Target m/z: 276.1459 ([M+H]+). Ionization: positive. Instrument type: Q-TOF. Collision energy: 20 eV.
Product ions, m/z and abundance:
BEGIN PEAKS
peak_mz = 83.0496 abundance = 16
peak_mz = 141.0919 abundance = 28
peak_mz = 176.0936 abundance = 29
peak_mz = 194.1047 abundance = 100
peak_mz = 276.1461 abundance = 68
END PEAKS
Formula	C13H17N5O2
Smiles	CC1CC1C(=O)OCCCn1cnc2c(N)ncnc21
